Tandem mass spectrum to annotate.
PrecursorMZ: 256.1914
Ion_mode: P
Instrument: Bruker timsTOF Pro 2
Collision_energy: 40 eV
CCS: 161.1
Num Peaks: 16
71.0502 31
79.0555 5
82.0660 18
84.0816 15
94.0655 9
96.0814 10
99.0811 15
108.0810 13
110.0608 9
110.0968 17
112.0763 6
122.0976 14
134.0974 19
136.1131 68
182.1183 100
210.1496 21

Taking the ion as [M+H]+, the neutral mass is 256.1914 - 1.0073 = 255.1841 Da.
3 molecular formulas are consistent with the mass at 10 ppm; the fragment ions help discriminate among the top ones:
C14H25NO3 +2.7 ppm, 95%
C12H22FN5 -7.1 ppm, 53%
C7H22FN7O2 +8.7 ppm, 61%
Result: C14H25NO3 explains the most MS/MS signal at +2.7 ppm, RDBE 3.
Explained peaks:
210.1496 C12H20NO2+, loss of ethanol (C2H6O)
182.1183 C10H16NO2+, loss of C4H10O
136.1131 C9H14N+, loss of C5H12O3
134.0974 C9H12N+, loss of C5H14O3
71.0502 C4H7O+, loss of C10H19NO2
Each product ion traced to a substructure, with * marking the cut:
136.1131 *C1CC(N2CCCC(*)C2)C1
134.0974 *C1CC(N2CCCC(*)C2)C1
Candidate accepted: CCOC(=O)C1CCCN(C2CC(OCC)C2)C1, C14H25NO3.
